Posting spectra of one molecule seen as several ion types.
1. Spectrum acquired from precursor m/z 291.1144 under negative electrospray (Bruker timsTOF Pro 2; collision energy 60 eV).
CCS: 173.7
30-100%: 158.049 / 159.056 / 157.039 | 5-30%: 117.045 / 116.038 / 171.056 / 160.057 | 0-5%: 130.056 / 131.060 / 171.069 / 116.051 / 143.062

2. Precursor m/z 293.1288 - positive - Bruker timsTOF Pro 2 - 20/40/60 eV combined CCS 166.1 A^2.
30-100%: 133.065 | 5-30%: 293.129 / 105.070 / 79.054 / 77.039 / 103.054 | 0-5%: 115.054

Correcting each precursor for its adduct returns 292.1217 from 291.1144 as [M-H]-; 292.1215 from 293.1288 as [M+H]+.
1. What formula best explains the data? C18H16N2O2
2. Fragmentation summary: from the [M+H]+ precursor, 133.065 C9H9O+, 105.070 C8H9+, 103.054 C8H7+, 79.054 C6H7+, 77.039 C6H5+
3. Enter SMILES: c12ccccc1c(=O)[nH]c(CCc1ccc3c(c1)CCO3)n2
